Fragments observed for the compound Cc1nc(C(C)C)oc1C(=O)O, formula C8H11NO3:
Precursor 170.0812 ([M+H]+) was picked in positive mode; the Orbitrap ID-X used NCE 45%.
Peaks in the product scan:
41.039; 66 / 43.054; 65 / 56.049; 220 / 81.057; 56 / 84.044; 225 / 110.060; 252 / 111.068; 376 / 126.091; 195 / 128.034; 218 / 154.050; 999 / 155.058; 706 / 170.081; 361
